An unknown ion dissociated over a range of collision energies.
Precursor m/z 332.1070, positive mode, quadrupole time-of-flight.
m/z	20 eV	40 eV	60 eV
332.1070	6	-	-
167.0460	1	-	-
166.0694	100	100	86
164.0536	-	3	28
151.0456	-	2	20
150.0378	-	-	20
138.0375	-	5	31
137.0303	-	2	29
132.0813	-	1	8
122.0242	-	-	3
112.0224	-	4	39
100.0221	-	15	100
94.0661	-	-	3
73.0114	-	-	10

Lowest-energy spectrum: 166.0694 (C9H12NS+) on top. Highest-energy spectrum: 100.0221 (C4H6NS+) on top.
What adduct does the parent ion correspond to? [M+H]+
Best-fit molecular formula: C16H17N3O3S
Structure, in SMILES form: Cc1csc(C2(NC(=O)c3cccc(C(=O)O)n3)CCCC2)n1
